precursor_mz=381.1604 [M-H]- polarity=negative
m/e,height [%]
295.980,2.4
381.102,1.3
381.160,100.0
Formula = C17H26N4O4S
Instrument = Orbitrap ID-X
Collision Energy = 20% (normalized)
